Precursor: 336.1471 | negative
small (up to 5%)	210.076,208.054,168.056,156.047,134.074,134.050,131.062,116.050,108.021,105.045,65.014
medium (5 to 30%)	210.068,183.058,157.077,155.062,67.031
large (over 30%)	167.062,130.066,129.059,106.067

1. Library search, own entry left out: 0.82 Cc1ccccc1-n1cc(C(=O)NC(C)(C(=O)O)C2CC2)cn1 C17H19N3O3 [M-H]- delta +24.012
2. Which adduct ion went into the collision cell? [M-H]-
3. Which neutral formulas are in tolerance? C18H19N5O2 (+1.5 ppm), C14H24FNO7 (+2.1 ppm), C14H27NO6S (-4.5 ppm), C12H21F2N5O4 (-5.3 ppm), C15H20F5N3 (-10.0 ppm); 38 CHNOPSFCl formulas within 10 ppm
4. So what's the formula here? C18H19N5O2
5. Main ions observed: 210.068 C12H8N3O-, 183.058 C11H7N2O-, 167.062 C11H7N2-, 157.077 C10H9N2-, 155.062 C10H7N2-, 134.074 C7H8N3-, 106.067 C7H8N-, 67.031 C3H3N2-
6. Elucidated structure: Cc1ccccc1-n1cc(C(=O)NC2CC(O)C2n2cccn2)cn1
7. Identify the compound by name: N-[(1S,2R,3R)-3-hydroxy-2-(1H-pyrazol-1-yl)cyclobutyl]-1-(2-methylphenyl)-1H-pyrazole-4-carboxamide
8. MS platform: Bruker timsTOF Pro 2
9. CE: 60 eV
10. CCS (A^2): 186.2
